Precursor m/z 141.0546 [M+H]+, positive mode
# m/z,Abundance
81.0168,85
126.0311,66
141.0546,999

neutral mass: 140.0473
candidate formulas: C7H8O3 (-0.1 ppm), C5H10F2S (+1.4 ppm)
formula: C7H8O3
precursor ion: C7H9O3+
instrument: Orbitrap ID-X
collision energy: 20% (normalized)
